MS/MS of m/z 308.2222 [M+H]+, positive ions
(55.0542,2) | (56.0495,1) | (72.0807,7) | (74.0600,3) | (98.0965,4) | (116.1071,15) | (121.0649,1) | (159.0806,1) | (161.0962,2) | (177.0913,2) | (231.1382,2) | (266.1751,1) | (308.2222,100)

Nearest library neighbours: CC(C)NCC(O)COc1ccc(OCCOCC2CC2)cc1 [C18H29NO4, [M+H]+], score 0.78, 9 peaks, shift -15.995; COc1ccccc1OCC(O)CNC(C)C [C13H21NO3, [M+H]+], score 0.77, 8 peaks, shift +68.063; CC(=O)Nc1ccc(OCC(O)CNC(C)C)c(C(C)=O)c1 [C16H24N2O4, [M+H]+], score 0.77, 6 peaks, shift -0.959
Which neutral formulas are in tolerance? C18H29NO3 (+0.6 ppm), C11H29N7OS (-1.6 ppm), C15H30FNO4 (-3.1 ppm); 6 CHNOPSFCl formulas within 5 ppm
Formula: C18H29NO3
Identify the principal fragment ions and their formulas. 116.1071 C6H14NO+, 98.0965 C6H12N+, 74.0600 C3H8NO+, 72.0807 C4H10N+
Instrument: Orbitrap ID-X
CE: NCE 20
